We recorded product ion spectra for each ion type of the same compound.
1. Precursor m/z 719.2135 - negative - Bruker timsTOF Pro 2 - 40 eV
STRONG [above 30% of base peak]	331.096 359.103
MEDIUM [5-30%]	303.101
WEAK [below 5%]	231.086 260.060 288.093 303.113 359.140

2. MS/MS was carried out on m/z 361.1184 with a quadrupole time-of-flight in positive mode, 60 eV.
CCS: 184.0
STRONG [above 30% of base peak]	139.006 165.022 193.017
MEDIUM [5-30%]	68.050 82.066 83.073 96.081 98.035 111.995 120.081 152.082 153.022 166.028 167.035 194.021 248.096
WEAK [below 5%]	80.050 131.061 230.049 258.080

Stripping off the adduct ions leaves 360.1104 from 719.2135 as [2M-H]-; 360.1111 from 361.1184 as [M+H]+.
FORMULA	C16H17ClN6O2
FRAGMENTS	from the [M+H]+ precursor, 193.017 C9H6ClN2O+, 165.022 C8H6ClN2+, 96.081 C6H10N+, 83.073 C5H9N+, 82.066 C5H8N+
SMILES	O=c1nc(C2CCCCN2Cc2cc(=O)n3cc(Cl)ccc3n2)[nH][nH]1
